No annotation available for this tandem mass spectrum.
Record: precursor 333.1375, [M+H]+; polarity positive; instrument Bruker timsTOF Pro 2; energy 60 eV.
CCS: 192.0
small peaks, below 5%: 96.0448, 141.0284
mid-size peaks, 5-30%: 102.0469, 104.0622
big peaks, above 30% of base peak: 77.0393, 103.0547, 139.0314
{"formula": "C18H21ClN2O2", "name": "[(3-chloro-4-methylphenyl)methyl]({[2-(oxolan-3-yloxy)pyridin-4-yl]methyl})amine", "smiles": "Cc1ccc(CNCc2ccnc(OC3CCOC3)c2)cc1Cl"}
